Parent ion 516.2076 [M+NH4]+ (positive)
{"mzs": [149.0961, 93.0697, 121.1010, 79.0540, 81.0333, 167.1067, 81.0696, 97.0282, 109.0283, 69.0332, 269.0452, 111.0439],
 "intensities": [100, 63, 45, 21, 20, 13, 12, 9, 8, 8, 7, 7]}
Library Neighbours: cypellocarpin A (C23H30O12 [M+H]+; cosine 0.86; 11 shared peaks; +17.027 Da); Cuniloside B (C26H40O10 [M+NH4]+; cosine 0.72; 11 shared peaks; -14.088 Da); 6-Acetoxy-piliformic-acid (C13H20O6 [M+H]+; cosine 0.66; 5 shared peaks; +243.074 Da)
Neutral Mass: 498.1737
Formula: C23H30O12
Fragments: 149.0961 C10H13O+, 121.1010 C9H13+, 93.0697 C7H9+, 81.0333 C5H5O+, 79.0540 C6H7+
Class: Saccharolipids
Np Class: Shikimates and Phenylpropanoids > Phenolic acids (C6-C1)
Smiles: CC(C)(O)C1CC=C(C(=O)OCC2OC(Oc3c(O)cc(C(=O)O)cc3O)C(O)C(O)C2O)CC1
Reported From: Eucalyptus globulus
Instrument: Orbitrap ID-X
Collision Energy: NCE 60
